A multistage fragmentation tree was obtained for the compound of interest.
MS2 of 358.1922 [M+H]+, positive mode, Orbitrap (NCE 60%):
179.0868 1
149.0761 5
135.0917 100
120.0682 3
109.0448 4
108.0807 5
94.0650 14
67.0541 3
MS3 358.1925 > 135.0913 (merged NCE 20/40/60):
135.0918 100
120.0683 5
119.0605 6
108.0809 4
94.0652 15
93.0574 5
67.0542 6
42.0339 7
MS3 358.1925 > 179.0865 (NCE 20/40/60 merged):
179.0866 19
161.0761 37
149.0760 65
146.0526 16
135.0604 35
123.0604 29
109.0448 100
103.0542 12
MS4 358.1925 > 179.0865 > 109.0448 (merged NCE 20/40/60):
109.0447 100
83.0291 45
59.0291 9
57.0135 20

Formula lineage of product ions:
C20H25FN3O2+ -(C12H14FNO2)-> C8H11N2+
C20H25FN3O2+ -(C9H13N3O)-> C11H12FO+ -(C4H6O)-> C7H6F+
FORMULA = C20H24FN3O2
SMILES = Cn1cc2c(n1)CCCC2NC(=O)C1(c2cccc(F)c2)CCOCC1
